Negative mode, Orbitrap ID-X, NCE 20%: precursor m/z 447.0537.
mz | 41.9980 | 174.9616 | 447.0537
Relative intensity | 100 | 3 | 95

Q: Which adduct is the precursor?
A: [M-H]-
Q: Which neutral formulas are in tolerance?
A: C11H19Cl2FN8O4S (-0.3 ppm), C19H17ClN4O5S (+0.4 ppm), C14H14F2N6O7S (-0.7 ppm), C16H14FN8O3PS (-4.8 ppm); 202 CHNOPSFCl formulas within 5 ppm
Q: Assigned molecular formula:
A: C19H17ClN4O5S
Q: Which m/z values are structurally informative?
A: 41.9980 = cyanate
Q: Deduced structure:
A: CCN1C(=O)COc2ccc(-c3noc(CNS(=O)(=O)c4ccc(Cl)cc4)n3)cc21
